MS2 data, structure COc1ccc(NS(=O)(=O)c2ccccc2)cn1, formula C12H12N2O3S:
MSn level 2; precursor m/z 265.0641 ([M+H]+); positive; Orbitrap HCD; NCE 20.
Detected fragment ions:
minor: 123.055 [C6H7N2O+],109.039 [C5H5N2O+]. dominant: 265.064 [C12H13N2O3S+],124.063 [C6H8N2O+].
